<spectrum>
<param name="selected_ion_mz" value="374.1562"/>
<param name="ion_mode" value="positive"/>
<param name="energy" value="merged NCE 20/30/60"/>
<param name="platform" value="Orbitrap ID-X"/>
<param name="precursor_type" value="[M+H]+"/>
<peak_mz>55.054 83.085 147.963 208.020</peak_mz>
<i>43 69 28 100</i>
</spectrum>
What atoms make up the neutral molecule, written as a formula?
C16H27N3O3S2
Compound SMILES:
CCCCC1CCC(C(=O)Nc2nnc(S(=O)(=O)CCC)s2)CC1
